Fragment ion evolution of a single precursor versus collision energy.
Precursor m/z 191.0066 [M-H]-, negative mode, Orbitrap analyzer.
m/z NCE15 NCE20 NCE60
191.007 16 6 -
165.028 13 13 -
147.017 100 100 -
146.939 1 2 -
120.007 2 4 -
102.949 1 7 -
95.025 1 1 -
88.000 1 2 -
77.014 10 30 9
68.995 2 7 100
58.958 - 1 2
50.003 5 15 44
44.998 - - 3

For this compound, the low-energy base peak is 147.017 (C5H2F3N2-) and the high-energy base peak is 68.995 (CF3-).
{"fragments": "147.017 C5H2F3N2-, 77.014 C4HN2-, 68.995 CF3-", "formula": "C6H3F3N2O2", "smiles": "O=C(O)c1nccc(C(F)(F)F)n1"}
